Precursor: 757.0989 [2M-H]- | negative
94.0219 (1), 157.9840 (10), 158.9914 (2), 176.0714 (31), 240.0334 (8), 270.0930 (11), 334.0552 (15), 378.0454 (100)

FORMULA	C17H14FNO6S
PRECURSOR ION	C34H27F2N2O12S2-
FRAGMENTS	378.0454 C17H13FNO6S-; 334.0552 C16H13FNO4S-; 176.0714 C10H10NO2-; 157.9840 C6H3FO2S-
SMILES	COC(=O)c1ccc2c(c1)CCN2S(=O)(=O)c1cc(C(=O)O)ccc1F
INSTRUMENT	Bruker timsTOF Pro 2
COLLISION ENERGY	stepped 20/40/60 eV
CCS	239.6
